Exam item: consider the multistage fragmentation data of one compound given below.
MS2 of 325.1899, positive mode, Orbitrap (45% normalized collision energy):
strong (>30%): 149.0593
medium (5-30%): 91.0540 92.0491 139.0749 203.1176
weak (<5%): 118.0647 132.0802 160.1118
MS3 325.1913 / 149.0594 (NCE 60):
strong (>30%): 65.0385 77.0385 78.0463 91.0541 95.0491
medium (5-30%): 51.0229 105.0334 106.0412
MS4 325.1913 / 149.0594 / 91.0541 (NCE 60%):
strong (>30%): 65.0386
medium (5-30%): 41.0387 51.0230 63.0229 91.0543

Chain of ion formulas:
C20H25N2O2+, minus C11H16N2 gives C9H9O2+, minus C2H2O2 gives C7H7+
Which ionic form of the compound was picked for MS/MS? [M+H]+. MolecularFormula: C20H24N2O2. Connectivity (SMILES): COc1cc(C(=O)N2CCC(Cc3cccnc3)CC2)ccc1C.
